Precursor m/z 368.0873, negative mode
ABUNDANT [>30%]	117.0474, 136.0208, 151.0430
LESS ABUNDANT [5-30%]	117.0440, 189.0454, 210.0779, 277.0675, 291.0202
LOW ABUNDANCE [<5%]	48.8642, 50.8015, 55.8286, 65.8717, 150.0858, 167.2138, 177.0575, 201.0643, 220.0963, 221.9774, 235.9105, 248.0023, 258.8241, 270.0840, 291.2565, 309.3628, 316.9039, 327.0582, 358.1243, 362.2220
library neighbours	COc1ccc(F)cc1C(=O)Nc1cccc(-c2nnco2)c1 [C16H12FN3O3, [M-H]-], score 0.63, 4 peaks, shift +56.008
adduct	[M-H]-
candidate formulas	C19H16FN3O2S (-0.4 ppm), C13H15F4N3O5 (-0.6 ppm), C13H22Cl2FN5S (-3.0 ppm), C10H17ClFN7O5 (-4.9 ppm), C9H22Cl2FN5O5 (-9.8 ppm); 123 CHNOPSFCl formulas within 10 ppm
formula	C19H16FN3O2S
precursor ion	C19H15FN3O2S-
rdbe	13
groups	amide; benzene ring; thiazole; aryl fluoride
smiles	CC(=O)Nc1ccc(F)c(C(=O)N(c2ccccc2)c2nc(C)cs2)c1
instrument	Bruker timsTOF Pro 2
collision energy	40 eV
ccs	196.2
